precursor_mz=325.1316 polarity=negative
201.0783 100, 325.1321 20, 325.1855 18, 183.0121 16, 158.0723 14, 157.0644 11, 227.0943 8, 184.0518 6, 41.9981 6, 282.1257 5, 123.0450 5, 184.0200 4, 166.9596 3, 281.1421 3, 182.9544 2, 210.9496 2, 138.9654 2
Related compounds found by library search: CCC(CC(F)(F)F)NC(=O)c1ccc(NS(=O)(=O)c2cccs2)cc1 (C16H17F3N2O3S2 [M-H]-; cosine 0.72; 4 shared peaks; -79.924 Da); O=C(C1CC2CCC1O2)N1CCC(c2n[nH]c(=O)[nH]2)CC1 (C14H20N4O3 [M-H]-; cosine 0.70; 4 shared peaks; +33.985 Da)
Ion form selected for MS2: [M-H]-
Anyone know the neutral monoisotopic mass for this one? 326.1379
Candidate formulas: C11H24Cl2N6O (0.0 ppm), C17H18N4O3 (+3.0 ppm), C17H26O2S2 (+4.5 ppm); 21 CHNOPSFCl formulas within 5 ppm
Based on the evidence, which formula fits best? C17H18N4O3
Annotated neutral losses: CHNO (isocyanic acid) to 282.1257
SMILES: c1cc(NC(=O)C2CC3CCC2O3)ccc1-n1ccc(C(N)=O)n1
Instrument: Orbitrap ID-X
CE: NCE 45
